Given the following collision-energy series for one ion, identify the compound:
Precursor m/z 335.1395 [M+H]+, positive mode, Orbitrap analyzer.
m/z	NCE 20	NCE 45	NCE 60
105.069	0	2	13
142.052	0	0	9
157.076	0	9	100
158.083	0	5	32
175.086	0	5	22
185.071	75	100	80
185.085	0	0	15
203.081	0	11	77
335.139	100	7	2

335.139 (C20H19N2O3+) dominates at low energy and 157.076 (C10H9N2+) at high energy.
- Fragment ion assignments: 203.081 C11H11N2O2+; 185.071 C11H9N2O+; 175.086 C10H11N2O+; 158.083 C10H10N2+; 157.076 C10H9N2+; 105.069 C8H9+
- Based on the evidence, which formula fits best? C20H18N2O3
- Annotated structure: Cc1ccc(C(=O)COC(=O)c2ccc3nc(C)c(C)nc3c2)cc1
